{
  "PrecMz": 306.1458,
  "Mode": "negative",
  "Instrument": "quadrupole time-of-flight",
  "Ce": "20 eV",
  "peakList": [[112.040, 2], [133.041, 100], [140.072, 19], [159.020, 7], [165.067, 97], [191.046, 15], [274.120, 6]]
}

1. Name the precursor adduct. [M-H]-
2. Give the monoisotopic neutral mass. 307.1532
3. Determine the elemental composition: C15H21N3O4
4. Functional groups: ester, alcohol, methoxy, urea, pyridine
5. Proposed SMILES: COC(=O)Cc1cccc(NC(=O)NCCC2(O)CCC2)n1
6. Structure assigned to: methyl 2-[6-({[2-(1-hydroxycyclobutyl)ethyl]carbamoyl}amino)pyridin-2-yl]acetate
